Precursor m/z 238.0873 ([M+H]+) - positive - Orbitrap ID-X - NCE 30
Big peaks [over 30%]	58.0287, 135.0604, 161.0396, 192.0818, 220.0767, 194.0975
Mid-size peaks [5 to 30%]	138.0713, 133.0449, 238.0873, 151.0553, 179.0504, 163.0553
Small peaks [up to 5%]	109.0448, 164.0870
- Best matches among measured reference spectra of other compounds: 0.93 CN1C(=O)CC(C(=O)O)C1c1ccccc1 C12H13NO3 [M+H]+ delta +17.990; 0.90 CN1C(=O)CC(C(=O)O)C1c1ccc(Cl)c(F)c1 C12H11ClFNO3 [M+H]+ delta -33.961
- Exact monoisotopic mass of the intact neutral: 237.0801
- Which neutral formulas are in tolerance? C9H17Cl2N3 (+0.3 ppm), C12H12FNO3 (-0.4 ppm), C10H14F3NS (+0.5 ppm), C8H11N7S (+1.5 ppm), C15H11NO2 (+4.4 ppm); 7 CHNOPSFCl formulas within 5 ppm
- What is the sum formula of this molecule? C12H12FNO3
- Report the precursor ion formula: C12H13FNO3+
- In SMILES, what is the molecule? O=C1CC(C(=O)O)C(c2ccc(F)cc2)N1C
